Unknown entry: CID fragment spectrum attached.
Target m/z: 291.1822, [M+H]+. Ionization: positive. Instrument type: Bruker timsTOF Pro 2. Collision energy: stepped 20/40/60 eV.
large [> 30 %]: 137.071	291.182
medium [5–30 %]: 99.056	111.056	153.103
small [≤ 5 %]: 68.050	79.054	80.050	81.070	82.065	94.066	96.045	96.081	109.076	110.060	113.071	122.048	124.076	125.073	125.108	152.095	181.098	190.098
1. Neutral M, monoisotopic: 290.1743
2. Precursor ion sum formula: C15H23N4O2+
3. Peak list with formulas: 153.103 C8H13N2O+; 137.071 C7H9N2O+; 111.056 C5H7N2O+
4. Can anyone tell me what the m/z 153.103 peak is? C8H13N2O+
5. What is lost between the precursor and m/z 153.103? C7H10N2O
6. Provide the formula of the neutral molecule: C15H22N4O2
7. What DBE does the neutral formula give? 7
8. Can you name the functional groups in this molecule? amide, lactam, piperidine, pyrazole
9. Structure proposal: O=C1C2CCCN(C(=O)c3c(C)nn(C)c3C)C2CN1C
